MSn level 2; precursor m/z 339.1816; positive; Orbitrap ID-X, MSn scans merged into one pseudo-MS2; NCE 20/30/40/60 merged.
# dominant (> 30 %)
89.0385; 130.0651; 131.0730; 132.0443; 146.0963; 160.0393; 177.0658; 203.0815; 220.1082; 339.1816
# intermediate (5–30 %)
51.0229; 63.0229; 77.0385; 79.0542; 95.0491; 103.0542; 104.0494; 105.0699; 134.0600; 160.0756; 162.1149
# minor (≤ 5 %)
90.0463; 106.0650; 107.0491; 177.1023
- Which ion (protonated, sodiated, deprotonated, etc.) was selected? [M+H]+
- Which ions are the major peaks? 220.1082 C11H14N3O2+, 203.0815 C11H11N2O2+, 177.0658 C9H9N2O2+, 160.0393 C9H6NO2+, 146.0963 C10H12N+
- m/z 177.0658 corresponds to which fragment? C9H9N2O2+
- Elemental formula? C19H22N4O2
- Top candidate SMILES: CN1CCN(C(=O)c2ccc(CNC(N)=O)cc2)Cc2ccccc21
